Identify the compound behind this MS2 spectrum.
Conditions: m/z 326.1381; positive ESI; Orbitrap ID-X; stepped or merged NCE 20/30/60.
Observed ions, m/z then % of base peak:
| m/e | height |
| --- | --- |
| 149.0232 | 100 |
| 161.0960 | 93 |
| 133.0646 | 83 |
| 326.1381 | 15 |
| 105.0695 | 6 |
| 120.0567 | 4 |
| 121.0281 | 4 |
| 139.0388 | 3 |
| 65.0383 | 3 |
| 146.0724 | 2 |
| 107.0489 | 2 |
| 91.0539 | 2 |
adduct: [M+H]+
neutral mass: 325.1314
fragments: 161.0960 C11H13O+; 149.0232 C8H5O3+; 133.0646 C9H9O+
formula: C19H19NO4
smiles: CC(Cc1ccc2c(c1)CCO2)NC(=O)c1ccc2c(c1)OCO2
